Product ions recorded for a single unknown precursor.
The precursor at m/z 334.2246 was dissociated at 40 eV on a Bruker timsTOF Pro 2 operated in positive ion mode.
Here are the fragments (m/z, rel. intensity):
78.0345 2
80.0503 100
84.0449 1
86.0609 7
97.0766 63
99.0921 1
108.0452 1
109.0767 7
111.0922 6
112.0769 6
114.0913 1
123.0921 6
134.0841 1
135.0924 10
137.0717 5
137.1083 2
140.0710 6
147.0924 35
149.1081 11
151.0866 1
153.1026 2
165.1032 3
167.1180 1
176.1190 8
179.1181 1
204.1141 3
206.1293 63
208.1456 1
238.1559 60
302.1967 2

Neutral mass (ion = [M+H]+): 334.2246 - 1.0073 = 333.2173 Da.
The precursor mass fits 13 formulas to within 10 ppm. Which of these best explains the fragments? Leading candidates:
C15H32N3O3P -2.4 ppm, 47%
C17H27N5O2 +2.5 ppm, 72%
C15H26F3N5 +9.9 ppm, 41%
C17H27N5O2 explains the most fragment signal, so it is taken as the formula (+2.5 ppm, 7 rings plus double bonds).
Candidate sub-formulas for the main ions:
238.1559 C12H20N3O2+, loss of C5H8N2
206.1293 C11H16N3O+, loss of C6H12N2O
176.1190 C10H14N3+, loss of C7H14N2O2
149.1081 C9H13N2+, loss of C8H15N3O2
147.0924 C9H11N2+, loss of C8H17N3O2
135.0924 C8H11N2+, loss of C9H17N3O2
109.0767 C6H9N2+, loss of C11H19N3O2
97.0766 C5H9N2+, loss of C12H19N3O2
80.0503 C5H6N+, loss of C12H22N4O2
Structural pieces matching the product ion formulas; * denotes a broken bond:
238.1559 *C1CC(OC)CN1CC(=O)N(CC)CCC#N
206.1293 *CN1CC(OC)CC1c1nc(C)c(C)[nH]1
176.1190 *CN1CC(*)CC1c1nc(C)c(C)[nH]1
109.0767 *C(*)c1nc(C)c(C)[nH]1
The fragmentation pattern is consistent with Cc1nc(C2CC(OC)CN2CC(=O)N(CC)CCC#N)[nH]c1C, formula C17H27N5O2.
